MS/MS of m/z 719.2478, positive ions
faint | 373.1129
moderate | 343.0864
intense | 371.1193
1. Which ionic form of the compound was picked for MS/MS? [2M+Na]+
2. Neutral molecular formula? C18H18F2N2O3
3. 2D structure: O=C(NCCNC(=O)C1(c2ccc(F)cc2F)CCC1)c1ccco1
4. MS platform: Bruker timsTOF Pro 2
5. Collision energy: 60 eV
6. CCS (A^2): 259.1
